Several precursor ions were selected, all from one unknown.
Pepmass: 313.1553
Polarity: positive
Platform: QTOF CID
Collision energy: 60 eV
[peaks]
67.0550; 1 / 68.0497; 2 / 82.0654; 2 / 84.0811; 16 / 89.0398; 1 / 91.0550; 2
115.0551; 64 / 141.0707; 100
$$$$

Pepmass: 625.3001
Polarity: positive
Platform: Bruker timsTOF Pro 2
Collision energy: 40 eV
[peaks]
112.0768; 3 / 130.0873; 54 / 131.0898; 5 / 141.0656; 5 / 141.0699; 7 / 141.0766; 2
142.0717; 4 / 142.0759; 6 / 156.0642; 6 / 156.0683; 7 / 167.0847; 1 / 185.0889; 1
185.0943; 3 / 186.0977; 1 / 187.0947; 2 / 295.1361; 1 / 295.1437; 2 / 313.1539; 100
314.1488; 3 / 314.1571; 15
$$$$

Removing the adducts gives 312.1480 from 313.1553 as [M+H]+; 312.1464 from 625.3001 as [2M+H]+.
{"formula": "C18H20N2O3", "fragments": "from the [M+H]+ precursor, 141.0707 C11H9+, 84.0811 C5H10N+", "smiles": "CC1(C(=O)O)CCN(C(=O)NCc2ccc3ccccc3c2)C1"}
